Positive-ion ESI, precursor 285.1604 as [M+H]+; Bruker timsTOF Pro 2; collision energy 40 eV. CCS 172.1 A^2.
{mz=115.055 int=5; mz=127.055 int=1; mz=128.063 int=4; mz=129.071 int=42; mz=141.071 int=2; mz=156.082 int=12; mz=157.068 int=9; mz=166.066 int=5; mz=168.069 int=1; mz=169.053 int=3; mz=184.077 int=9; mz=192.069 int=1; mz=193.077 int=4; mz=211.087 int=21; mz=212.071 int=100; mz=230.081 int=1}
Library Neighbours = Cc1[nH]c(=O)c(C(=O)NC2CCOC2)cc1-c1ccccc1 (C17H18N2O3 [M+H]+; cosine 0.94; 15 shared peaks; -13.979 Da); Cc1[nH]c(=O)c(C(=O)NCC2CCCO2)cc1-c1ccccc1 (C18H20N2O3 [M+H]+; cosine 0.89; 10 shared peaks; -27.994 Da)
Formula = C17H20N2O2
Fragments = 212.071 C13H10NO2+, 211.087 C13H11N2O+, 156.082 C11H10N+
Rdbe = 9
Smiles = CCC(C)NC(=O)c1cc(-c2ccccc2)c(C)[nH]c1=O
